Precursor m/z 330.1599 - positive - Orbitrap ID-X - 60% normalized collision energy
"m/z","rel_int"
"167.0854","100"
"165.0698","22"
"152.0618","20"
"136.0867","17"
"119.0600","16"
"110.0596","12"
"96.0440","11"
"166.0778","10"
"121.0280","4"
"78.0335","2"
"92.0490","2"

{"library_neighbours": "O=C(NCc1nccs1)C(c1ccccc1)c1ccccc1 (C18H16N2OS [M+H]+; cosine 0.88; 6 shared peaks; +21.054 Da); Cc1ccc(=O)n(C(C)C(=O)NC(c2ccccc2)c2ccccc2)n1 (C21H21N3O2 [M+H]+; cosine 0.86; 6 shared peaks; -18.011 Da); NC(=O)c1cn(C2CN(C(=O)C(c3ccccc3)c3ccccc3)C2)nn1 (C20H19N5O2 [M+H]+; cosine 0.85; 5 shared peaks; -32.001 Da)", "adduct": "[M+H]+", "formula": "C21H19N3O", "smiles": "CC(=NNC(=O)C(c1ccccc1)c1ccccc1)c1ccccn1"}
